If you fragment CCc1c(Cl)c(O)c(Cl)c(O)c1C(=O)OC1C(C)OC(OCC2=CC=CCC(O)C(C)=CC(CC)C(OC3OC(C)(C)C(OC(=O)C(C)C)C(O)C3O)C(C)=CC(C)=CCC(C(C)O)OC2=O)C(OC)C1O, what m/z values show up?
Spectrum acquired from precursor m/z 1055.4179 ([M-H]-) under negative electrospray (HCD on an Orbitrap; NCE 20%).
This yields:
30-100% at m/z 230.9610 [C9H5Cl2O3-] / 248.9716 [C9H7Cl2O4-].
5-30% at m/z 409.0445 [C16H19Cl2O8-].
